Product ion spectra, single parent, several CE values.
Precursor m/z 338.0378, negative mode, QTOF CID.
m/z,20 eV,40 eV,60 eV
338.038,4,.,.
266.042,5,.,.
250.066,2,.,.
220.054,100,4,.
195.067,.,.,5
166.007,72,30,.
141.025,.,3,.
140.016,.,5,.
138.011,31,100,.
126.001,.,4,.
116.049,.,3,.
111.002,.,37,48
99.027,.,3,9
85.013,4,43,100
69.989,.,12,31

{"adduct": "[M-H]-", "fragments": "166.007 C8H5ClNO-, 138.011 C7H5ClN-, 111.002 C4H3N2S-", "formula": "C14H14ClN3O3S", "smiles": "CCc1nnsc1C(=O)N(CC(=O)O)Cc1ccc(Cl)cc1"}
